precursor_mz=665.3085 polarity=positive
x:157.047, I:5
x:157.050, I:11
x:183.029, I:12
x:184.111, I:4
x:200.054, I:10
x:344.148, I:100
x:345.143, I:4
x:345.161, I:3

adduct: [2M+Na]+
formula: C18H19N5O
smiles: CC1(C)C(NC(=O)Nc2nc3ccccn3n2)C1c1ccccc1
instrument: Bruker timsTOF Pro 2
collision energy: 60 eV
ccs: 270.7
